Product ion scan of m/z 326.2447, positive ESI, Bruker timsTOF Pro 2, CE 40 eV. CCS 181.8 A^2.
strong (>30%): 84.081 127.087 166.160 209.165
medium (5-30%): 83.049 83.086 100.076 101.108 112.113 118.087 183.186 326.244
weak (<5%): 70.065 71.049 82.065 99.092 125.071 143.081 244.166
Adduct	[M+H]+
Neutral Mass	325.2365
Formula	C17H31N3O3
Fragments	209.165 C12H21N2O+; 183.186 C11H23N2+; 166.160 C11H20N+; 127.087 C6H11N2O+; 112.113 C7H14N+; 101.108 C5H13N2+; 84.081 C5H10N+; 83.086 C6H11+
Rdbe	4
Smiles	C1(CNC(=O)NCC2(O)CCOC2)CCCN1C1CCCCC1
